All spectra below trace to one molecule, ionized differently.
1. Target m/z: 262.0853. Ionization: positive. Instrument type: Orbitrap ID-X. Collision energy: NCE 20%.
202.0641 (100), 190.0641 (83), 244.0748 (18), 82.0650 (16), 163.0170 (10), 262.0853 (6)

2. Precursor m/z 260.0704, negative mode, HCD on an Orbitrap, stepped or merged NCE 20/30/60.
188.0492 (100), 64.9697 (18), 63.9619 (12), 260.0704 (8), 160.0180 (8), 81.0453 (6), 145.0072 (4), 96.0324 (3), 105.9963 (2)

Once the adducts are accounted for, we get 261.0780 from 262.0853 as [M+H]+; 261.0777 from 260.0704 as [M-H]-.
Formula: C9H15N3O4S
Fragments: from the [M+H]+ precursor, 244.0748 C9H14N3O3S+, 202.0641 C7H12N3O2S+, 190.0641 C6H12N3O2S+, 82.0650 C5H8N+
Smiles: OC(=O)CCN(CC)S(=O)(=O)c1cn(C)cn1
